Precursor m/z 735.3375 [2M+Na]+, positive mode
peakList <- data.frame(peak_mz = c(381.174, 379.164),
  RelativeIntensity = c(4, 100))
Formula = C20H24N2O4
Fragments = 379.164 C20H24N2NaO4+
Instrument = Bruker timsTOF Pro 2
Collision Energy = 60 eV
Ccs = 272.5
